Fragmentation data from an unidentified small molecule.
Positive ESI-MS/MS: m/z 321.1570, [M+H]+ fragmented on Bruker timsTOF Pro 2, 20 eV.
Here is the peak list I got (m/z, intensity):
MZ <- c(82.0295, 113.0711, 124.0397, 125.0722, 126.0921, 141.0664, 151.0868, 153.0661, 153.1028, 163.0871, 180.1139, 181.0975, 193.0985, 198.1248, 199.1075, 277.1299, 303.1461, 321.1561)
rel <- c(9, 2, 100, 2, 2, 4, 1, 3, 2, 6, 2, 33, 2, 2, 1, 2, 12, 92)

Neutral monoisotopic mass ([M+H]+): 321.1570 - 1.0073 = 320.1497 Da
Got 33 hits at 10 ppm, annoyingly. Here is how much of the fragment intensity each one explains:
C15H20N4O4 +4.0 ppm, 93%
C9H21N8O3P +7.2 ppm, 93%
C11H22FN6O2P -8.9 ppm, 92%
Candidate C15H20N4O4 preferred (+4.0 ppm, RDBE 8); candidates such as C9H21N8O3P achieve the same coverage only with more heteroatom kinds.
Fragment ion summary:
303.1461 C15H19N4O3+, loss of water (H2O)
181.0975 C9H13N2O2+, loss of C6H8N2O2
163.0871 C9H11N2O+, loss of C6H10N2O3
153.0661 C7H9N2O2+, loss of C8H12N2O2
141.0664 C6H9N2O2+, loss of C9H12N2O2
124.0397 C6H6NO2+, loss of C9H15N3O2
82.0295 C4H4NO+, loss of C11H17N3O3
Substructure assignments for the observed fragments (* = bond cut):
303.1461 *CC(NC(=O)c1c(C)noc1C)C(C*)Oc1cnn(CC)c1
181.0975 *C1COCC1Oc1cnn(CC)c1
141.0664 *NC(=O)c1c(C)noc1C
124.0397 *C(=O)c1c(C)noc1C
Pretty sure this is CCn1cc(OC2COCC2NC(=O)c2c(C)noc2C)cn1 - formula checks out as C15H20N4O4.
